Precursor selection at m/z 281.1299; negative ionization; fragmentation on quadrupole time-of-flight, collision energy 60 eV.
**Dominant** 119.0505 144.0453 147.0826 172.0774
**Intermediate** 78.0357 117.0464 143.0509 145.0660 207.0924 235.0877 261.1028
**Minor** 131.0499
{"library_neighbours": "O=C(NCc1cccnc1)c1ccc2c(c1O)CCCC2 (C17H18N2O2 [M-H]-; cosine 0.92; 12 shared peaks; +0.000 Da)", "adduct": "[M-H]-", "neutral_mass": "282.1368", "formula": "C17H18N2O2", "groups": "amide; phenol; benzene ring; pyridine", "smiles": "O=C(NCc1ccncc1)c1ccc2c(c1O)CCCC2"}
